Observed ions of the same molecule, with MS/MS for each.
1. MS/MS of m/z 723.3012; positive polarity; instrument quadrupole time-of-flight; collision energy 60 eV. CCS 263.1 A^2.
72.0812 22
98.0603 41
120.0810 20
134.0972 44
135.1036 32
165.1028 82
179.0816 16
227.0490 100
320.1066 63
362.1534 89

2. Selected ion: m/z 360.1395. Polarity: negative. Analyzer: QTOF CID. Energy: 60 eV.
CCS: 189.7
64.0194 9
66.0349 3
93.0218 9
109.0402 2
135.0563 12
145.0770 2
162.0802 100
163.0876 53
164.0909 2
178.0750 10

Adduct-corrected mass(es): 361.1470 from 723.3012 as [2M+H]+; 361.1468 from 360.1395 as [M-H]-.
Question: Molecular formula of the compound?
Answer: C18H23N3O3S
Question: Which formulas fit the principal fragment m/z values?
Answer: from the [M-H]- precursor, 163.0876 C9H11N2O-, 162.0802 C9H10N2O-, 135.0563 C7H7N2O-, 93.0218 C5H3NO-, 64.0194 C4H2N-
Question: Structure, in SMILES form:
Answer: CC(C)c1ccc(NS(=O)(=O)c2c[nH]c(C(=O)N3CCCC3)c2)cc1
